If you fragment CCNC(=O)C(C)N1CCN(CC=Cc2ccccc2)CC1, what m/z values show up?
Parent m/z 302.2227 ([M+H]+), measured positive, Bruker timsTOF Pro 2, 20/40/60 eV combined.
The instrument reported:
strong (>30%): 115.055 [C9H7+] 117.070 [C9H9+]
medium (5-30%): 91.055 [C7H7+] 184.145 [C9H18N3O+] 302.223 [C18H28N3O+]
weak (<5%): 84.068 [C4H8N2+] 111.092 [C6H11N2+] 113.107 [C6H13N2+] 229.170 [C15H21N2+]
